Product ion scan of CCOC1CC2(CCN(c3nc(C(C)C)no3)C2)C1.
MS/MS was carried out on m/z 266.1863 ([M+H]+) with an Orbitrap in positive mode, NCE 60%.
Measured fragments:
strong (>30%): 91.0538 [C7H7+] 95.0487 [C6H7O+] 79.0539 [C6H7+] 93.0695 [C7H9+]
medium (5-30%): 77.0382 [C6H5+] 55.0540 [C4H7+] 105.0443 67.0539 [C5H7+] 81.0695 [C6H9+] 107.0487 [C7H7O+] 69.0080 [C2HN2O+] 53.0383 [C4H5+] 55.0288 108.0805 [C7H10N+] 41.0384 [C3H5+]
weak (<5%): 55.0176 [C3H3O+]
